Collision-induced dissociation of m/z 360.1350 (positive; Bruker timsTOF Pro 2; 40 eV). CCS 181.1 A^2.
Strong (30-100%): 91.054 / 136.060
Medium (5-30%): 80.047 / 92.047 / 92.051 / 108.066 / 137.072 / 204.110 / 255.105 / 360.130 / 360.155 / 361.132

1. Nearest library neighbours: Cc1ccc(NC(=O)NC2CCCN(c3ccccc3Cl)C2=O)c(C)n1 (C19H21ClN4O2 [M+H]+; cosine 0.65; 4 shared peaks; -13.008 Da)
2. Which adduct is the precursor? [M+Na]+
3. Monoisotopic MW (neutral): 337.1460
4. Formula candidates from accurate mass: C16H23N3O3S (-0.7 ppm), C16H21ClFN5 (-3.5 ppm), C12H22F2N5O2P (-6.3 ppm), C14H22F3N3OS (+6.6 ppm), C11H20F5N3O3 (+9.8 ppm); 49 CHNOPSFCl formulas within 10 ppm
5. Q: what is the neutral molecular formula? C16H23N3O3S
6. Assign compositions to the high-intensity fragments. 204.110 C9H15N3NaO+, 137.072 C7H9N2O+, 136.060 C5H9N2NaO+, 92.051 C6H6N+, 92.047 C4H7NNa+, 91.054 C7H7+, 80.047 C3H7NNa+
7. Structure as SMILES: O=C(C1CCCN1S(=O)(=O)Cc1ccccc1)N1CCNCC1
8. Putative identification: 1-(1-phenylmethanesulfonylpyrrolidine-2-carbonyl)piperazine
